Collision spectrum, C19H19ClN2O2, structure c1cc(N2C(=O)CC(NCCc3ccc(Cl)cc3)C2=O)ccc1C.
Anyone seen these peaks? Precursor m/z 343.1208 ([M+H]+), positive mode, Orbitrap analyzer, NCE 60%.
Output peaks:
# intense [>30%]
103.054, 139.031
# moderate [5-30%]
95.049
# faint [<5%]
104.062, 105.044
